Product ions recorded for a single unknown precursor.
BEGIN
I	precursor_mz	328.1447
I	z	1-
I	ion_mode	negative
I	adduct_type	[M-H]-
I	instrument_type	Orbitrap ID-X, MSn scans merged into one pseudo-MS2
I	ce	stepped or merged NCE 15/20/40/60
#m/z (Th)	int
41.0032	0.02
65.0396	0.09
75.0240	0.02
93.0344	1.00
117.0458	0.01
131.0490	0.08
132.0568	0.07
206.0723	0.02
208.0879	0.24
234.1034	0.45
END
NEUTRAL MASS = 329.1528
FORMULA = C21H19N3O
GROUPS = aniline nitrogen, benzene ring, imidazole
SMILES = c12ccccc1n(CCOc1ccccc1)c(Nc1ccccc1)n2
